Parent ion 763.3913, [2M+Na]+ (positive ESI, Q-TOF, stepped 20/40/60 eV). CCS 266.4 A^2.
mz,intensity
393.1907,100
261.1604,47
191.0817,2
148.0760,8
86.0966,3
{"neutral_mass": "370.2005", "formula": "C20H26N4O3", "precursor_ion": "C40H52N8NaO6+", "rdbe": "10", "smiles": "O1c2ccccc2N(Cc2noc(C3CC3)n2)CC1C(=O)NC(CC)CC"}
